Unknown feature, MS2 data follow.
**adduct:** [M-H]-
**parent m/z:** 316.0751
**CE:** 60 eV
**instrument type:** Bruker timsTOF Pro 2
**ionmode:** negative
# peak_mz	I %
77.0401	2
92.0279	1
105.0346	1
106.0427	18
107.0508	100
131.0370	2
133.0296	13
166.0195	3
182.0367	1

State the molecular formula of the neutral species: C17H16ClNO3
Assigned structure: c1cccc(O)c1CC(=O)NCc1cc(Cl)cc2c1OCC2
Give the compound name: N-[(5-chloro-2,3-dihydro-1-benzofuran-7-yl)methyl]-2-(2-hydroxyphenyl)acetamide
